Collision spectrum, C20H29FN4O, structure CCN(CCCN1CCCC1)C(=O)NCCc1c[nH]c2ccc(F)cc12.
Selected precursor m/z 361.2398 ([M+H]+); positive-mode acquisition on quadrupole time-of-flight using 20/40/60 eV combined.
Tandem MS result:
84.0809;0.32 [C5H10N+] 86.0966;0.28 [C5H12N+] 101.0712;0.05 [C4H9N2O+] 110.0968;0.14 [C7H12N+] 112.1125;0.66 [C7H14N+] 115.0546;0.04 [C9H7+] 129.1027;0.25 [C6H13N2O+] 135.0611;0.03 141.1026;0.05 [C7H13N2O+] 142.0652;0.02 [C10H8N+] 157.1707;1.00 [C9H21N2+] 161.0641;0.03 [C10H8FN+] 162.0722;0.39 [C10H9FN+] 290.1668;0.27 [C16H21FN3O+] 361.2401;0.98 [C20H30FN4O+]
